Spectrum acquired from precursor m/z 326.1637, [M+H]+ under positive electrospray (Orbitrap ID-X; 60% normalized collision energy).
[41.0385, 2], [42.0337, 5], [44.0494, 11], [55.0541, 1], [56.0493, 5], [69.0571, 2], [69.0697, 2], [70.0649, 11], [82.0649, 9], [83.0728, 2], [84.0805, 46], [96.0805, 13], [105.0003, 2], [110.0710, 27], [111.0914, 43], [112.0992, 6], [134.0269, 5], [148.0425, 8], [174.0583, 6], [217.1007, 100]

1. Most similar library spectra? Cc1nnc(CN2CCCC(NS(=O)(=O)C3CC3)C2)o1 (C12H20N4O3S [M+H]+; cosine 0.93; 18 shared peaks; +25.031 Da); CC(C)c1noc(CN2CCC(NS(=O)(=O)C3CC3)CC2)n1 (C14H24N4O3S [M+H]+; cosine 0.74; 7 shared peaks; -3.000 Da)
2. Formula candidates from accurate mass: C9H24ClN9S (+0.1 ppm), C14H23N5O2S (-2.5 ppm), C22H19N3 (-4.5 ppm); 16 CHNOPSFCl formulas within 5 ppm
3. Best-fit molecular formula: C14H23N5O2S
4. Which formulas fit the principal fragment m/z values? 217.1007 C9H17N2O2S+; 111.0914 C6H11N2+; 84.0805 C5H10N+
5. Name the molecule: N-[1-({5H,6H,7H-pyrrolo[2,1-c][1,2,4]triazol-3-yl}methyl)piperidin-3-yl]cyclopropanesulfonamide
6. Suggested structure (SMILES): O=S(=O)(NC1CCCN(Cc2nnc3n2CCC3)C1)C1CC1
